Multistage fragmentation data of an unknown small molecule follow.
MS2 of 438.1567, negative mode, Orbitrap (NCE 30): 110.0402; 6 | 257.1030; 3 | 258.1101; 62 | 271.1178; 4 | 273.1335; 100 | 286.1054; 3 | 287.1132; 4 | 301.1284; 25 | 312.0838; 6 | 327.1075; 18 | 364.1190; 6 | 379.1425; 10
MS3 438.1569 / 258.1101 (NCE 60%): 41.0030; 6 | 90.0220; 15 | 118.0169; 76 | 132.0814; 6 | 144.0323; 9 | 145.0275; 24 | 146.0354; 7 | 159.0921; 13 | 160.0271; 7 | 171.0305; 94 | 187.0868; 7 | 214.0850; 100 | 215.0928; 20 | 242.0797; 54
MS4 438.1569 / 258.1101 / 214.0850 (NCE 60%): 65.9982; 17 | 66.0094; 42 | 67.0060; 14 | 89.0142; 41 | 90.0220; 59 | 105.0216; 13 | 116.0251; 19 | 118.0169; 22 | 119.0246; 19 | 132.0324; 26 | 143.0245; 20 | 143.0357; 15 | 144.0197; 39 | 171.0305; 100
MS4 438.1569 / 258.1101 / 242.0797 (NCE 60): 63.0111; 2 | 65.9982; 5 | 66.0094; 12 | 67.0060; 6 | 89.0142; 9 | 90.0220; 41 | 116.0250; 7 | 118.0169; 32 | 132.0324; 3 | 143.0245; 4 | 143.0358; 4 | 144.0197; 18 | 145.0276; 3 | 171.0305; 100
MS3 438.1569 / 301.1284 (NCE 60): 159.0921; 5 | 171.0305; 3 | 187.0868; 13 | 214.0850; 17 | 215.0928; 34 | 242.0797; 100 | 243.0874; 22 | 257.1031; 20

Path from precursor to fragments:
C22H21FN5O4-, minus C7H4FNO gives C15H17N4O3-
adduct	[M-H]-
formula	C22H22FN5O4
smiles	CCCc1nc2c3cc(OC)c(OC)cc3n(CC(=O)Nc3ccc(F)cc3)c(=O)n2n1
